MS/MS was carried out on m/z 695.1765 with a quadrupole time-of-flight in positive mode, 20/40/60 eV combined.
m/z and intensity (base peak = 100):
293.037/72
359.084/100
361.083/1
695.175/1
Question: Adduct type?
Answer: [2M+Na]+
Question: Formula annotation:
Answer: C19H16N2O2S
Question: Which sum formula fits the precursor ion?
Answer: C38H32N4NaO4S2+
